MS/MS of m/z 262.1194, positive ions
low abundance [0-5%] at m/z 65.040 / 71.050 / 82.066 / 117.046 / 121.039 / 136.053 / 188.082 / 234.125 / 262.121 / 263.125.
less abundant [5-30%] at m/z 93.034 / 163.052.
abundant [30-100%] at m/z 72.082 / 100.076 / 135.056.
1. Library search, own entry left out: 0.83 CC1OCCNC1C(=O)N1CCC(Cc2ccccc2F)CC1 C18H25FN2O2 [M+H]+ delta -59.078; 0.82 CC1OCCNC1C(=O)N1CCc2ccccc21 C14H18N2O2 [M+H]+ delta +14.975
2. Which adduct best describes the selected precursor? [M+H]+
3. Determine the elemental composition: C13H15N3O3
4. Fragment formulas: 234.125 C12H16N3O2+; 188.082 C10H10N3O+; 163.052 C8H7N2O2+; 135.056 C7H7N2O+; 100.076 C5H10NO+; 93.034 C6H5O+; 82.066 C5H8N+; 72.082 C4H10N+
5. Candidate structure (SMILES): Oc1cccc(-c2noc(CNC3CCOC3)n2)c1
6. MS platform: Bruker timsTOF Pro 2
7. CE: 20/40/60 eV combined
8. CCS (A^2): 159.8
